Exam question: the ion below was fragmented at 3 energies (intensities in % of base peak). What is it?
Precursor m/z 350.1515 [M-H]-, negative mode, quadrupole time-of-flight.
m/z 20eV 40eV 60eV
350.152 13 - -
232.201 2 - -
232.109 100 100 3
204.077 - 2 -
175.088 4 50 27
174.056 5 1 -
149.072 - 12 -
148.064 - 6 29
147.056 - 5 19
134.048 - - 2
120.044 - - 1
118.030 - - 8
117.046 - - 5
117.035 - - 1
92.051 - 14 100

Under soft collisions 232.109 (C12H14N3O2-) leads; under hard collisions 92.051 (C6H6N-) leads.
Question: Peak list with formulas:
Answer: 232.109 C12H14N3O2-; 175.088 C10H11N2O-; 149.072 C8H9N2O-; 148.064 C8H8N2O-; 147.056 C8H7N2O-; 92.051 C6H6N-
Question: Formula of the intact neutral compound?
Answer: C20H21N3O3
Question: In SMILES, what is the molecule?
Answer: C1(NC(=O)c2ccc(NC(=O)CNC(=O)Cc3ccccc3)cc2)CC1
